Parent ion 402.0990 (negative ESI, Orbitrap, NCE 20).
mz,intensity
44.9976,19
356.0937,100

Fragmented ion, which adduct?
[M+HCOO]-
Formula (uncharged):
C17H18F3NO2S
Major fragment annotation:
356.0937 C17H17F3NO2S-
In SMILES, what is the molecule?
O=C(NCCC(CCO)c1ccsc1)c1cccc(C(F)(F)F)c1
